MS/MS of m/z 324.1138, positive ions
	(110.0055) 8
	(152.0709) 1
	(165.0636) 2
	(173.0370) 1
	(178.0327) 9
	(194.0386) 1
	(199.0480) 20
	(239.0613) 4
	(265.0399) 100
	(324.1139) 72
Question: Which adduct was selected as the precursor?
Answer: [M+Na]+
Question: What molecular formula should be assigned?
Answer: C13H17F2N3O3
Question: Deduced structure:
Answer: CCCNC(=O)NC(=O)CNc1ccccc1OC(F)F
Question: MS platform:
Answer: Bruker timsTOF Pro 2
Question: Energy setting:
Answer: stepped 20/40/60 eV
Question: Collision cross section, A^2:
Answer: 176.2
